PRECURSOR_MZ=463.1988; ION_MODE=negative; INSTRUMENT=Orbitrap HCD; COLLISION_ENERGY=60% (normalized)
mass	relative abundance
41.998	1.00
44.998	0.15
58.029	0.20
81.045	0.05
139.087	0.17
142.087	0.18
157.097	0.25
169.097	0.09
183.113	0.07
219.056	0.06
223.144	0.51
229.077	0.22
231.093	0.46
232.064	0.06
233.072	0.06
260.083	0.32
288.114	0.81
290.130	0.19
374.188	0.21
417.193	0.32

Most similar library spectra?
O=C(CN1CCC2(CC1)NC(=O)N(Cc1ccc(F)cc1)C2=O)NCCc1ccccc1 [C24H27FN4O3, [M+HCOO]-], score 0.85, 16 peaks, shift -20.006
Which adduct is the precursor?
[M+HCOO]-
Formula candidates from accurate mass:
C15H28FN8O3P (0.0 ppm), C23H34Cl2F2 (+0.1 ppm), C16H27F5N4O3 (+0.6 ppm), C18H32Cl2N6O (-2.1 ppm), C21H27FN4O4 (-2.5 ppm); 62 CHNOPSFCl formulas within 5 ppm
Which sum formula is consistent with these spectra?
C21H27FN4O4
Write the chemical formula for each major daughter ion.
417.193 C21H26FN4O4-; 374.188 C20H25FN3O3-; 223.144 C12H19N2O2-; 157.097 C7H13N2O2-; 142.087 C7H12NO2-; 139.087 C7H11N2O-; 58.029 C2H4NO-; 41.998 CNO-
Key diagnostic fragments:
41.998 = cyanate
What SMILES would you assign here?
C1CCC(CNC(=O)CN2CCC3(CC2)NC(=O)N(Cc2ccc(F)cc2)C3=O)O1
